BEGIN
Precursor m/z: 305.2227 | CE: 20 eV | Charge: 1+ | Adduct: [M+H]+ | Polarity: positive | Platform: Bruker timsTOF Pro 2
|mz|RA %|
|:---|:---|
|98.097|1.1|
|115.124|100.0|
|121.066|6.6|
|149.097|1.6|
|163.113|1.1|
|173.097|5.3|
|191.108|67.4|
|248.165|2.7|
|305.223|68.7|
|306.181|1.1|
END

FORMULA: C18H28N2O2
SMILES: N1C(C)CN(C(=O)CC(C)Cc2ccccc2OC)CC1C
